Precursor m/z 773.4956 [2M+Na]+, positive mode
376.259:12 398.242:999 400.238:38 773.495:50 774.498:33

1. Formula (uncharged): C21H33N3O3
2. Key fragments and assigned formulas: 398.242 C21H33N3NaO3+
3. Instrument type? Bruker timsTOF Pro 2
4. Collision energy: 20 eV
5. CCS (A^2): 282.0
